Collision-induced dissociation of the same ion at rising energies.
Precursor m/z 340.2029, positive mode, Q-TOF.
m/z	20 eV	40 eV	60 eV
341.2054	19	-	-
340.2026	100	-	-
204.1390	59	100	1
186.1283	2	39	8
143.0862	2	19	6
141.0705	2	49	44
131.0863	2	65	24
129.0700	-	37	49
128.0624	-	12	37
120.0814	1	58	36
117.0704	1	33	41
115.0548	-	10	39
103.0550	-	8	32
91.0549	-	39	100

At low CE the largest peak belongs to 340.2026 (C20H26N3O2+); by high CE, 91.0549 (C7H7+) is largest.
Q: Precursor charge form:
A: [M+H]+
Q: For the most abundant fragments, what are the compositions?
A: 204.1390 C13H18NO+, 186.1283 C13H16N+, 143.0862 C11H11+, 141.0705 C11H9+, 131.0863 C10H11+, 129.0700 C10H9+, 128.0624 C10H8+, 120.0814 C8H10N+
Q: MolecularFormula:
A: C20H25N3O2
Q: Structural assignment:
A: N#CC1(CNC(=O)N2CC(c3ccccc3)C3COCCC32)CCC1
Q: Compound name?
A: N-[(1-cyanocyclobutyl)methyl]-3-phenyl-octahydropyrano[4,3-b]pyrrole-1-carboxamide
